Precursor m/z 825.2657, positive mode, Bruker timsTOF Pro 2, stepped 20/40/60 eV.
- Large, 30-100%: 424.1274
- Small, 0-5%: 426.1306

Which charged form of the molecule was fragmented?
[2M+Na]+
Enter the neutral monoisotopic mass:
401.1376
MolecularFormula:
C23H19N3O4
